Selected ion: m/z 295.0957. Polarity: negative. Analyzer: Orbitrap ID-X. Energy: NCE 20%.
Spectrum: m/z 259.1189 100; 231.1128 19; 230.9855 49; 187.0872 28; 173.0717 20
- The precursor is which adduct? [M+Cl]-
- Possible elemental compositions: C10H20ClF3N2 (-1.6 ppm), C13H24OS2 (-2.1 ppm), C13H16N4O2 (-3.9 ppm); 6 CHNOPSFCl formulas within 5 ppm
- Best-fit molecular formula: C13H16N4O2
- What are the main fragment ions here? 259.1189 C13H15N4O2-
- Annotated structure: CC(O)CNC(=O)Cn1cc(-c2ccccc2)nn1
